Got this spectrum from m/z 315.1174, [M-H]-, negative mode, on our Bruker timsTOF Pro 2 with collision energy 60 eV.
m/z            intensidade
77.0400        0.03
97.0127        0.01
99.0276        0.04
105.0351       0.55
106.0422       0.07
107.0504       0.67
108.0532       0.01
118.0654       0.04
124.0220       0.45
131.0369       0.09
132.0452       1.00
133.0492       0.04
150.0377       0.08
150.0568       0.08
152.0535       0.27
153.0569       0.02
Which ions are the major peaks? 132.0452 C8H6NO-; 107.0504 C7H7O-; 105.0351 C7H5O-
What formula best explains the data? C17H20N2O2S
Which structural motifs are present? amide; phenol; benzene ring; thiazole
Molecular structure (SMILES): Cc1ccc(O)c(C(=O)NCCc2nc3c(s2)CCCC3)c1
